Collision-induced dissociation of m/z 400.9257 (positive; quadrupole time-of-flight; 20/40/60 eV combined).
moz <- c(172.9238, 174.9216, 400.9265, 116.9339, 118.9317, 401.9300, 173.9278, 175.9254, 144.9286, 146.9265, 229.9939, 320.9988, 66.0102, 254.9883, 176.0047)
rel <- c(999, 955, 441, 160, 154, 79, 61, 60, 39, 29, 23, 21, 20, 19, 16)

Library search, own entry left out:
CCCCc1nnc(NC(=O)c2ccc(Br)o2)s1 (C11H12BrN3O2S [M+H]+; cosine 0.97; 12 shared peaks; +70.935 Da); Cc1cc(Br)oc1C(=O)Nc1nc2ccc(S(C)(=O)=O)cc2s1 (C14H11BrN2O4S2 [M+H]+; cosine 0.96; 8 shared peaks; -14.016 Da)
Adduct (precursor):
[M+H]+
Proposed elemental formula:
C13H9BrN2O4S2
What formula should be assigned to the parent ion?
C13H10BrN2O4S2+
Determine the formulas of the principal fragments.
172.9238 C5H2BrO2+; 144.9286 C4H2BrO+; 116.9339 C3H2Br+
In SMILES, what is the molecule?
CS(=O)(=O)c1ccc2nc(NC(=O)c3ccc(Br)o3)sc2c1
